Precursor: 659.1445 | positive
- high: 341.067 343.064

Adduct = [2M+Na]+
Neutral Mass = 318.0771
Formula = C16H15ClN2O3
Instrument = Bruker timsTOF Pro 2
Collision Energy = 20 eV
Ccs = 244.7
